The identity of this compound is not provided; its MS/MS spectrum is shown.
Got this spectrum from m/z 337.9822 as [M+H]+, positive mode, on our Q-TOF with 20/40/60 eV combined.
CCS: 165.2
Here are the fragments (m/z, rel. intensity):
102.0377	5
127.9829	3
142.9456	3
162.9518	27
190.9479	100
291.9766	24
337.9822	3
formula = C12H10Cl2FNO3S
smiles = O=C(NC1(C(=O)O)CCSC1)c1cc(F)c(Cl)cc1Cl
